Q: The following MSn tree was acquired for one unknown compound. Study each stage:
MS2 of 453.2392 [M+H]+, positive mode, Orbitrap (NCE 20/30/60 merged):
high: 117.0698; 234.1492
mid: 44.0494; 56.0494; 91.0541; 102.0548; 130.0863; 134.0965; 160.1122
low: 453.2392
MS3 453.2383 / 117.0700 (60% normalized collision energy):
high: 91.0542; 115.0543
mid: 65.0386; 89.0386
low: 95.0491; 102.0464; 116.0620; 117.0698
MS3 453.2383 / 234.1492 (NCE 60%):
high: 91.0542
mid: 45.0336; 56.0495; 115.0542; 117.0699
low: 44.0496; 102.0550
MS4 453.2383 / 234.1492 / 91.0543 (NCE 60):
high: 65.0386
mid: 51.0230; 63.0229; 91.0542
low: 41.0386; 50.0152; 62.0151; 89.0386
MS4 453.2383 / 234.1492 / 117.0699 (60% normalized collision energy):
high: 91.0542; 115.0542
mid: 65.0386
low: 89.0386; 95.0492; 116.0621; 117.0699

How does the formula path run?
C26H33N2O5+, minus C17H24N2O5 gives C9H9+
C26H33N2O5+, minus C12H13NO3 gives C14H20NO2+, minus C7H13NO2 gives C7H7+
C26H33N2O5+, minus C12H13NO3 gives C14H20NO2+, minus C5H11NO2 gives C9H9+
FORMULA: C26H32N2O5
SMILES: CCOC(=O)C(CCc1ccccc1)NC(C)C(=O)N(CC(=O)O)C1Cc2ccccc2C1
NAME: Delapril
